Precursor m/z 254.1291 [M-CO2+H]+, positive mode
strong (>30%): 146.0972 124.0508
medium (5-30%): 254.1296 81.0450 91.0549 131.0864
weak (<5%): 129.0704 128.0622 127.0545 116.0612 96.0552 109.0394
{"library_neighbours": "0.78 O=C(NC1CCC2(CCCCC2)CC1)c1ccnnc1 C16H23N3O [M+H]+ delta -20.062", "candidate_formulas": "C16H15N3O3 (+1.0 ppm), C15H20ClNO3 (-5.1 ppm), C12H21ClFNO4 (-9.0 ppm); 32 CHNOPSFCl formulas within 10 ppm", "formula": "C16H15N3O3", "fragments": "146.0972 C10H12N+, 131.0864 C10H11+, 129.0704 C10H9+, 128.0622 C10H8+, 127.0545 C10H7+, 124.0508 C5H6N3O+, 91.0549 C7H7+, 81.0450 C4H5N2+", "groups": "carboxylic acid; amide; benzene ring", "smiles": "O=C(O)c1nccnc1C(=O)NC1CCCc2ccccc21", "instrument": "Bruker timsTOF Pro 2", "collision_energy": "stepped 20/40/60 eV", "ccs": "170.0"}
